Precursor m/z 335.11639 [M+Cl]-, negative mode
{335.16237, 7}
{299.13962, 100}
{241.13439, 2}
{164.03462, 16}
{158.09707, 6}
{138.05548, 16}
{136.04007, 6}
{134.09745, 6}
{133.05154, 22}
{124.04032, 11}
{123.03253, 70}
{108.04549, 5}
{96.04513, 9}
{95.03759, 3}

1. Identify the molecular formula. C17H20N2O3
2. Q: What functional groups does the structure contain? amide, benzene ring, pyridine
3. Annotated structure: Cc1[nH]ccc(=O)c1OCC(=O)Nc1ccc(C(C)C)cc1
4. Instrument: Orbitrap ID-X
5. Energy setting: stepped or merged NCE 20/30/60
